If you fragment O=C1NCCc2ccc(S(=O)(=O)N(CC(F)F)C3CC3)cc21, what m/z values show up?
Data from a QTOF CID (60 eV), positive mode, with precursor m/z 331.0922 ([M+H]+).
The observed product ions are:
(77.039, 0.04) C6H5+ | (78.047, 0.07) C6H6+ | (89.039, 0.10) C7H5+ | (90.047, 0.33) C7H6+ | (91.055, 0.34) C7H7+ | (102.047, 0.15) C8H6+ | (103.054, 0.10) C8H7+ | (104.062, 0.09) C8H8+ | (109.011, 0.04) C6H5S+ | (117.058, 0.10) C8H7N+ | (118.042, 0.54) C8H6O+ | (118.066, 0.26) C8H8N+ | (120.063, 0.02) C5H8F2N+ | (128.049, 0.05) C9H6N+ | (129.058, 0.27) | (130.042, 0.03) C9H6O+ | (137.006, 0.06) | (146.060, 0.11) C9H8NO+ | (147.068, 1.00) C9H9NO+ | (165.001, 0.12) C8H5O2S+
Ion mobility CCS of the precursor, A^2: 170.4
